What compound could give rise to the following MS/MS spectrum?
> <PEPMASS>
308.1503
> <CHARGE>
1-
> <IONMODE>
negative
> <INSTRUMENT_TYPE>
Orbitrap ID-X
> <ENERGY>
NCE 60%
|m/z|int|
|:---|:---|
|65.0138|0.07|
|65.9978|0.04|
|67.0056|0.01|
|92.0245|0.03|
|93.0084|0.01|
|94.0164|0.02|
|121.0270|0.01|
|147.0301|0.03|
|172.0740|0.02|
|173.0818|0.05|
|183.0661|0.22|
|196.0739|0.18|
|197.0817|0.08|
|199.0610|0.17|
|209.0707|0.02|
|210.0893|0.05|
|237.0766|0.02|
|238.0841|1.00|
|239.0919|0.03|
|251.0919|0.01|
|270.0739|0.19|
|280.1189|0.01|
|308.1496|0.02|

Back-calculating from [M-H]-, 308.1503 + 1.0073 yields a neutral mass of 309.1576 Da.
Mass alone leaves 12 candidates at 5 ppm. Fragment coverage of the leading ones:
C17H27NS2 -3.0 ppm, 54%
C13H24FNO6 -3.8 ppm, 78%
C9H20F5N5O -4.0 ppm, 69%
C17H19N5O -4.5 ppm, 91%
Fragment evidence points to C17H19N5O; deviation -4.5 ppm, 11 rings plus double bonds.
Explaining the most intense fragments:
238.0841 C13H10N4O-, loss of C4H8N
199.0610 C10H7N4O-, loss of C7H11N
197.0817 C11H9N4-, loss of C6H9NO
196.0739 C11H8N4-, loss of C6H10NO
183.0661 C10H7N4-, loss of C7H11NO
Bond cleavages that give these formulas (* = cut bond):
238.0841 *Cc1cc(=O)n2[nH]c(-c3cccc(C)c3)nc2n1
Everything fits 2-(3-METHYLPHENYL)-5-[(PYRROLIDIN-1-YL)METHYL]-4H,7H-[1,2,4]TRIAZOLO[1,5-A]PYRIMIDIN-7-ONE, C17H19N5O, SMILES c1(C)cccc(-c2nc3nc(CN4CCCC4)cc(=O)n3[nH]2)c1.
